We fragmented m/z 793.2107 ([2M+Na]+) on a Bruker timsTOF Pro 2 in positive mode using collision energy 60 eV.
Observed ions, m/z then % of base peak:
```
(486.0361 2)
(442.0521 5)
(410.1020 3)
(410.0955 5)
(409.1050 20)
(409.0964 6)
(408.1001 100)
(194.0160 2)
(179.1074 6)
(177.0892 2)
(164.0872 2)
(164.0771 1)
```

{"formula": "C19H19N3O4S", "class": "Organoheterocyclic compounds > Tetrahydroisoquinolines", "groups": "amide, methoxy, benzene ring, thiophene, pyrimidine", "smiles": "COc1cc2c(cc1OC)CN(C(=O)Cn1cnc3sccc3c1=O)CC2", "name": "3-[2-(6,7-dimethoxy-1,2,3,4-tetrahydroisoquinolin-2-yl)-2-oxoethyl]-3H,4H-thieno[2,3-d]pyrimidin-4-one"}
